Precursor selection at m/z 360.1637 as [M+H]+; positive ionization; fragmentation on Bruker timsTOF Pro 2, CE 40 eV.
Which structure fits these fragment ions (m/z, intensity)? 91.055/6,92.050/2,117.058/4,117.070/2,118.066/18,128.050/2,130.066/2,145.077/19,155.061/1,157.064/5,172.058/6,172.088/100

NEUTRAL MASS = 359.1558
PRECURSOR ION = C18H20F2N5O+
FORMULA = C18H19F2N5O
GROUPS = secondary amine; benzene ring; pyridine
SMILES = CC(NCc1cccnc1OCC(F)F)c1ccc(-n2cncn2)cc1
NAME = {[2-(2,2-difluoroethoxy)pyridin-3-yl]methyl}({1-[4-(1H-1,2,4-triazol-1-yl)phenyl]ethyl})amine
